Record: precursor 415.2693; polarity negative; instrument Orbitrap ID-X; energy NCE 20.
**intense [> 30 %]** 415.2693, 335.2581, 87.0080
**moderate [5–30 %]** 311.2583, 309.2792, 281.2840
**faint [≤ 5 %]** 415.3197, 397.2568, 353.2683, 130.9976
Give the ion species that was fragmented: [M-H]-. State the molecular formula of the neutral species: C22H40O7. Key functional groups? carboxylic acid, alcohol, long alkyl chain. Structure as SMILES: CCCCCCCCCCCCCCCCC(C(=O)O)C(O)(CC(=O)O)C(=O)O. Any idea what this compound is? Agaric acid.
